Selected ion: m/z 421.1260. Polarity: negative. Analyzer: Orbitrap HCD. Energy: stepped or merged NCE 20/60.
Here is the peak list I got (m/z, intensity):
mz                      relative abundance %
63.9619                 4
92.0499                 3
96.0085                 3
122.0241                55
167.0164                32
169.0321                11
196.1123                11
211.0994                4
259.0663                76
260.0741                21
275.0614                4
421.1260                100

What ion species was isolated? [M-H]-
Write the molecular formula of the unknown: C20H26N2O4S2
Structure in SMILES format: Cc1ccc(C)c(S(=O)(=O)Nc2ccc(S(=O)(=O)NC3CCCCC3)cc2)c1
Name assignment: N-{4-[(cyclohexylamino)sulfonyl]phenyl}-2,5-dimethylbenzenesulfonamide
